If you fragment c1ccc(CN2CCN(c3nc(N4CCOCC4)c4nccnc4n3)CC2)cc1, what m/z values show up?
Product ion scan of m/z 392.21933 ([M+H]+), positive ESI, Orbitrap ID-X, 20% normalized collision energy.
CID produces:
- MEDIUM: 259.12987 [C12H15N6O+]
- LARGE: 392.21920 [C21H26N7O+]
